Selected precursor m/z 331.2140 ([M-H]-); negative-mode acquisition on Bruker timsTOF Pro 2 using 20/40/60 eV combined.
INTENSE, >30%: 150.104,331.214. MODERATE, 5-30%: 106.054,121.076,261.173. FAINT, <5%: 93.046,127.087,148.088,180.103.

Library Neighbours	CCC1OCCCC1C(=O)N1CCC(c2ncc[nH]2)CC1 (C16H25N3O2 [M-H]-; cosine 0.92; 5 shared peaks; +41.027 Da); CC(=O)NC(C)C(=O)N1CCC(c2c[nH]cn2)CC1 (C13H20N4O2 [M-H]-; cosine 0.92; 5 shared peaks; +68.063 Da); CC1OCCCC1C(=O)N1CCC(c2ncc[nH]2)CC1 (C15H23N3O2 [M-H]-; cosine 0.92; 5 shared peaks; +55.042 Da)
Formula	C18H28N4O2
Fragments	261.173 C14H21N4O-, 150.104 C8H12N3-, 148.088 C8H10N3-, 121.076 C7H9N2-, 106.054 C6H6N2-
Smiles	CCCC(=O)N1CCCCC1C(=O)N1CCC(c2c[nH]cn2)CC1
